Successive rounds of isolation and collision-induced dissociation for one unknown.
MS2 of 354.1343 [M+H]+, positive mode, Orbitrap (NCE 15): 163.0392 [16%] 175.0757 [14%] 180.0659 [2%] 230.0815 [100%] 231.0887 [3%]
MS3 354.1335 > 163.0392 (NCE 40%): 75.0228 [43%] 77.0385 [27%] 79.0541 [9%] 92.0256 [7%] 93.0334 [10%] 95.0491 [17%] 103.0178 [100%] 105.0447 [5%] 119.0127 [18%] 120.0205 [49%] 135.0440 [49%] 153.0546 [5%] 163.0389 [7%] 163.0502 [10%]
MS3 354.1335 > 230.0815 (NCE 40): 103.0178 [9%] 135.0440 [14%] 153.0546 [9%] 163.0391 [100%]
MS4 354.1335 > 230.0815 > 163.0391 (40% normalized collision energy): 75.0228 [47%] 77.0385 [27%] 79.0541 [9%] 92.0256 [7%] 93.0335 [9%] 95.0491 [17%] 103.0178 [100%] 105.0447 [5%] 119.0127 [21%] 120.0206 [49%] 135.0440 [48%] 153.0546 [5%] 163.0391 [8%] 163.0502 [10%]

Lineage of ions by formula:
C20H20NO5+ -(C11H13NO2)-> C9H7O3+
C20H20NO5+ -(C7H8O2)-> C13H12NO3+ -(C4H5N)-> C9H7O3+
So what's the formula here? C20H19NO5. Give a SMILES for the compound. COC(=O)c1ccc(C(=O)NCC#CCOc2ccccc2OC)cc1.
